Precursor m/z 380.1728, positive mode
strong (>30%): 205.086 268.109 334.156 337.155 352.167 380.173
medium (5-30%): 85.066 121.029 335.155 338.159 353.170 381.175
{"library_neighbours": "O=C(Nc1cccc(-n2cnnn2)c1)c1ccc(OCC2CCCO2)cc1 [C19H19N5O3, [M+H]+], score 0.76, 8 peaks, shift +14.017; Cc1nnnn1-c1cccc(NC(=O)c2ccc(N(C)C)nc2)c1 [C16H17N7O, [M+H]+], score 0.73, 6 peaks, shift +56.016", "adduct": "[M+H]+", "formula": "C20H21N5O3", "fragments": "335.155 C19H19N4O2+; 205.086 C12H13O3+; 121.029 C7H5O2+", "neutral_losses": "CH3NO (formamide (or NH3 + CO)) to 335.155", "groups": "amide; benzene ring", "smiles": "Cc1nnnn1-c1cccc(NC(=O)c2cccc(OCC3CCCO3)c2)c1", "instrument": "Bruker timsTOF Pro 2", "collision_energy": "20 eV", "ccs": "202.0"}
